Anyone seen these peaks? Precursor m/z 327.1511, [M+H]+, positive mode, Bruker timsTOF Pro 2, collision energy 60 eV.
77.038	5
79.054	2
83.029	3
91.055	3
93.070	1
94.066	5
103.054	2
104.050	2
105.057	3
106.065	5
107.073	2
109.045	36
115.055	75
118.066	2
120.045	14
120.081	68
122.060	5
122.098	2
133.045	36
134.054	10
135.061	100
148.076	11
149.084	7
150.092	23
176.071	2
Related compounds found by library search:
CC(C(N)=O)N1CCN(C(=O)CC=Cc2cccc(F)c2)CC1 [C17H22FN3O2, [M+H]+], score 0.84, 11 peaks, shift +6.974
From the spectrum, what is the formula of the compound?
C19H19FN2O2
Exercise: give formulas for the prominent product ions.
150.092 C9H12NO+, 148.076 C9H10NO+, 135.061 C9H8F+, 133.045 C9H6F+, 120.081 C8H10N+, 120.045 C7H6NO+, 115.055 C9H7+, 109.045 C7H6F+
Enter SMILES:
CN1CCOc2ccc(C(=O)NC3CCc4cc(F)ccc43)cc21
Compound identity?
N-(5-fluoro-2,3-dihydro-1H-inden-1-yl)-4-methyl-3,4-dihydro-2H-1,4-benzoxazine-6-carboxamide
